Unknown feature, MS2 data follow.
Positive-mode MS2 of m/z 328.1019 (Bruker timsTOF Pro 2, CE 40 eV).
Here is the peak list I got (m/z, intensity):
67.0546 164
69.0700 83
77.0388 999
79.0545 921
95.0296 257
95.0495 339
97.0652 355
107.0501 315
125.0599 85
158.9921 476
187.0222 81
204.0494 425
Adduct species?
[M+H]+
Which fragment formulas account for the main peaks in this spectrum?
204.0494 C8H11FNO2S+; 158.9921 C6H4FO2S+; 97.0652 C6H9O+; 79.0545 C6H7+; 77.0388 C6H5+
Loss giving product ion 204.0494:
C7H8O2
Which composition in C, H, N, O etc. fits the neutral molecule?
C15H18FNO4S
Inferred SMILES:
O=C(NCCS(=O)(=O)c1ccc(F)cc1)C1CC12CCOC2
